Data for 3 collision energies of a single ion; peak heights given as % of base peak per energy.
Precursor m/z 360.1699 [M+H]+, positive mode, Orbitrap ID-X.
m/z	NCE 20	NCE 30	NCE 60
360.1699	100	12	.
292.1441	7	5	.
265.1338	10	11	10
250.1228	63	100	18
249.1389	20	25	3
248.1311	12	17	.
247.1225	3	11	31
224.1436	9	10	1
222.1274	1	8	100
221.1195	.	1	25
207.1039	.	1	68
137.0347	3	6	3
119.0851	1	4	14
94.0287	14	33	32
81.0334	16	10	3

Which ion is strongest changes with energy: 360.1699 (C22H22N3O2+) at the low end, 222.1274 (C16H16N+) at the high end.
Fragments	265.1338 C17H17N2O+, 250.1228 C17H16NO+, 249.1389 C17H17N2+, 248.1311 C17H16N2+, 247.1225 C17H15N2+, 224.1436 C16H18N+, 222.1274 C16H16N+, 221.1195 C16H15N+
Formula	C22H21N3O2
Smiles	Cc1cc2c(cc1C)CN(c1cccc(C(=O)NN=Cc3ccco3)c1)C2
